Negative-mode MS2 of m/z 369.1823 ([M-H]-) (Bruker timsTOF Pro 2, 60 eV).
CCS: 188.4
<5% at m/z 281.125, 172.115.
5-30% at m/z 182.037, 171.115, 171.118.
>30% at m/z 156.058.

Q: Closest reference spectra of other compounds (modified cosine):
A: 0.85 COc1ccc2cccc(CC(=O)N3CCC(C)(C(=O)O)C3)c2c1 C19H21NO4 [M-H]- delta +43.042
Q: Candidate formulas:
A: C21H26N2O4 (+0.9 ppm), C11H27FN8O3S (-4.1 ppm), C20H31ClO4 (-4.1 ppm), C24H28ClF (+8.7 ppm); 61 CHNOPSFCl formulas within 10 ppm
Q: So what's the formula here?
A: C21H26N2O4
Q: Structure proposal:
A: COc1ccc2cccc(CC(=O)N3CCC(N(C)CC(=O)O)CC3)c2c1
